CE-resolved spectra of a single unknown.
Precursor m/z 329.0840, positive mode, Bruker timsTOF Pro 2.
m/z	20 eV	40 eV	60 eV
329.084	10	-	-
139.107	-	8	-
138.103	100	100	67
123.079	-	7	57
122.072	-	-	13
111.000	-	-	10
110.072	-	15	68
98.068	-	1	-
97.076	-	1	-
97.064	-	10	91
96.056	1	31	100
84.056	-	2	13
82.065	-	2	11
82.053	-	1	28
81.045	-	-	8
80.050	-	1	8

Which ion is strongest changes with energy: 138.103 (C7H12N3+) at the low end, 96.056 (C4H6N3+) at the high end.
1. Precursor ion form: [M+H]+
2. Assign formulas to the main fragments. 138.103 C7H12N3+, 122.072 C6H8N3+, 111.000 C6H4Cl+, 96.056 C4H6N3+, 84.056 C3H6N3+
3. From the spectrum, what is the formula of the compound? C13H17ClN4O2S
4. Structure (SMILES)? Cc1nnc(C(NS(=O)(=O)c2ccc(Cl)cc2)C(C)C)[nH]1
